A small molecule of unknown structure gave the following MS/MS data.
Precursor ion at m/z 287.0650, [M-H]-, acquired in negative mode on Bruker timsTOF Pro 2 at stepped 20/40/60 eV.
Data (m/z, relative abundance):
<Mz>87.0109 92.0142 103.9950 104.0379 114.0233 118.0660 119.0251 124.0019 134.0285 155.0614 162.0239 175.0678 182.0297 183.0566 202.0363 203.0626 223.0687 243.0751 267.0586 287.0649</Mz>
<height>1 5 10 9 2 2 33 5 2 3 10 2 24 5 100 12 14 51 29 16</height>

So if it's [M-H]-, the molecule itself is 287.0650 + 1.0073 = 288.0723 Da.
Of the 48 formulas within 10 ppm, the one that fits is C12H11F3N2O3 (+0.3 ppm, RDBE 7).
Going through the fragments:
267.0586 C12H9F2N2O3-, loss of hydrogen fluoride (FH)
243.0751 C11H10F3N2O-, loss of carbon dioxide (CO2)
202.0363 C8H5F3N2O-, loss of C4H5O2
182.0297 C8H4F2N2O-, loss of C4H6FO2
119.0251 C6H3N2O-, loss of C6H7F3O2
Fragment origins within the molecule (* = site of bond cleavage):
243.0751 *c1cc(C(=O)N(CC=C)CC(F)(F)F)ccn1
202.0363 *c1cc(C(=O)N(*)CC(F)(F)F)ccn1
Formula C12H11F3N2O3 - structure C=CCN(CC(F)(F)F)C(=O)c1ccnc(C(=O)O)c1.
